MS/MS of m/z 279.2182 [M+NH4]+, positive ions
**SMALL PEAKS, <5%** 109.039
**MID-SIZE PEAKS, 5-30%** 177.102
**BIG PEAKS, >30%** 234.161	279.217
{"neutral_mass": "261.1841", "candidate_formulas": "C15H23N3O (+1.0 ppm), C12H24FN3O2 (-3.4 ppm), C13H28NO2P (-5.3 ppm), C8H20FN9 (+6.9 ppm); 5 CHNOPSFCl formulas within 10 ppm", "formula": "C15H23N3O", "fragments": "234.161 C13H20N3O+, 177.102 C10H13N2O+, 109.039 C5H5N2O+", "smiles": "Cc1[nH]ccc1C(=O)N1CCC(NCC2CC2)CC1", "instrument": "Bruker timsTOF Pro 2", "collision_energy": "20 eV", "ccs": "173.4"}
